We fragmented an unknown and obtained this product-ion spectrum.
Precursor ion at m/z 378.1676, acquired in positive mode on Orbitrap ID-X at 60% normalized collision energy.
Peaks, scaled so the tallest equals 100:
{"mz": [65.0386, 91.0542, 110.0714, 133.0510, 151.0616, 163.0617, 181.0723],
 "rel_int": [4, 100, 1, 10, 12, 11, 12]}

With [M+H]+ as the ion type, we get M = 378.1676 - 1.0073 = 377.1603.
Only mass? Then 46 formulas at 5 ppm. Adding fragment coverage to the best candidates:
C19H19N7O2 +0.8 ppm, 100%
C16H20FN7O3 -2.2 ppm, 100%
C11H23N9O4S +2.5 ppm, 100%
C17H24N5O3P -3.6 ppm, 100%
C18H24ClN5O2 -4.1 ppm, 100%
Rather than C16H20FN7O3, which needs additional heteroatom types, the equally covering C19H19N7O2 is selected (+0.8 ppm, RDBE 14).
Working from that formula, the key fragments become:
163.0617 C7H7N4O+, loss of C12H13N3O
151.0616 C6H7N4O+, loss of C13H13N3O
133.0510 C6H5N4+, loss of C13H15N3O2
91.0542 C7H7+, loss of C12H13N7O2; benzyl/tropylium
Each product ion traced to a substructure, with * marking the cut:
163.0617 *Cn1cnc2c(cnn2C)c1=O
151.0616 *n1cnc2c(cnn2C)c1=O
91.0542 *Cc1ccccc1
Our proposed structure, Cc1cc(NC(=O)Cn2cnc3c(cnn3C)c2=O)n(Cc2ccccc2)n1, matches the formula C19H19N7O2.
